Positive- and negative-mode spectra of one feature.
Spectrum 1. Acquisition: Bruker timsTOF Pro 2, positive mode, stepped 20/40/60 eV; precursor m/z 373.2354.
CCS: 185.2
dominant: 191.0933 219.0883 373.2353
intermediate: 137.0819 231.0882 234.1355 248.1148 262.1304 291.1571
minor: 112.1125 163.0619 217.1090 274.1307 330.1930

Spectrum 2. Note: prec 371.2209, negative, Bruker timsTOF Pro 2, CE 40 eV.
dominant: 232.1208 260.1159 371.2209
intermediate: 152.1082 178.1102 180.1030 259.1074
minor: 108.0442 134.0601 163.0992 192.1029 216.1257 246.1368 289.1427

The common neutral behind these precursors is 372.2281 from 373.2354 as [M+H]+, 372.2282 from 371.2209 as [M-H]-.
Question: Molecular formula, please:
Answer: C19H28N6O2
Question: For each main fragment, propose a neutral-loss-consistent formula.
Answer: from the [M+H]+ precursor, 291.1571 C13H19N6O2+, 262.1304 C12H16N5O2+, 248.1148 C11H14N5O2+, 219.0883 C10H11N4O2+, 191.0933 C9H11N4O+
Question: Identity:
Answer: 1-cyclohexyl-5-oxo-N-[2-(piperazin-1-yl)pyrimidin-5-yl]pyrrolidine-3-carboxamide
Question: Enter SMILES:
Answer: O=C(Nc1cnc(N2CCNCC2)nc1)C1CC(=O)N(C2CCCCC2)C1
